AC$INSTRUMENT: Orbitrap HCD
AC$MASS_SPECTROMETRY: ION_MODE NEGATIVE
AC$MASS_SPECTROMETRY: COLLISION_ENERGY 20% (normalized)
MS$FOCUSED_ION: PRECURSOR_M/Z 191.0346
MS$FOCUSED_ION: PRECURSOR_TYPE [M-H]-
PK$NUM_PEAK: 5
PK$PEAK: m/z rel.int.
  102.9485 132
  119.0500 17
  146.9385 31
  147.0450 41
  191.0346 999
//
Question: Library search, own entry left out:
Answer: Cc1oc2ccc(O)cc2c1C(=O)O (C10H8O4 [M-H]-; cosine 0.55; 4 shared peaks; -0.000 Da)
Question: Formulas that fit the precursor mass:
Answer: C8H10F2OS (-0.9 ppm), C10H8O4 (-2.0 ppm), C5H9ClN4O2 (+2.5 ppm), C5H8F4O3 (+4.8 ppm)
Question: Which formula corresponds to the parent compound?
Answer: C10H8O4
Question: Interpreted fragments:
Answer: 147.0450 C9H7O2-
Question: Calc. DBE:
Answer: 7
Question: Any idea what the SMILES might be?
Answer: Cc1cc(=O)oc2cc(O)c(O)cc12
Question: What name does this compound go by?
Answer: 4-Methylesculetin
